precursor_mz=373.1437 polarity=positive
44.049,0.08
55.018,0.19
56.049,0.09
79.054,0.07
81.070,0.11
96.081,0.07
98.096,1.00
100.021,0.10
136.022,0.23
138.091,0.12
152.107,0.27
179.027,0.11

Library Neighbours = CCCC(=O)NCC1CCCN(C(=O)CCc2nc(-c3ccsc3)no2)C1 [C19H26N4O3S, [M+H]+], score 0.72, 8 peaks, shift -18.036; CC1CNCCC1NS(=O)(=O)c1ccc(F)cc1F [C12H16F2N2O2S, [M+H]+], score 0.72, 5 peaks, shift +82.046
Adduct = [M+H]+
Formula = C17H20N6O2S
Fragments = 152.107 C9H14NO+, 138.091 C8H12NO+, 98.096 C6H12N+, 81.070 C6H9+, 55.018 C3H3O+
Rdbe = 11
Groups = amide; piperidine; thiophene
Smiles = O=C(CCc1nc(-c2cccs2)no1)N1CCC(Cn2ccnn2)CC1
Instrument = Orbitrap ID-X
Collision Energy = 60% (normalized)
